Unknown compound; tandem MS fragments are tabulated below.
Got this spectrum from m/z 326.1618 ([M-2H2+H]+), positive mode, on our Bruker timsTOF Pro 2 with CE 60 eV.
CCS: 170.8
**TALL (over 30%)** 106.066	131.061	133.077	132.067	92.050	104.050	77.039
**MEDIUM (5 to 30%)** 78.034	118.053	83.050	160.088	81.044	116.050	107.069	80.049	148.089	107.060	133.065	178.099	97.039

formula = C17H23N5O2
smiles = CC(C)c1n[nH]c(C2CN(C(=O)Cc3ccon3)CC2C2CC2)n1
